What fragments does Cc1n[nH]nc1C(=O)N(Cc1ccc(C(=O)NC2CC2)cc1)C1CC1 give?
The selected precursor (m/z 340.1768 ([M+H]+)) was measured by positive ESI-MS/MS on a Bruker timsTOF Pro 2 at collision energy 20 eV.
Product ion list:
|m/z|intensity|annotation|
|:---|:---|:---|
|129.071|20|C10H9+|
|131.073|3|C9H9N+|
|146.097|65|C10H12N+|
|172.076|3|C11H10NO+|
|174.092|100|C11H12NO+|
|227.118|3|C14H15N2O+|
|229.133|4|C14H17N2O+|
|231.150|17|C14H19N2O+|
|243.114|7|C14H15N2O2+|
|255.114|11|C15H15N2O2+|
|283.120|76|C15H15N4O2+|
|340.177|6|C18H22N5O2+|
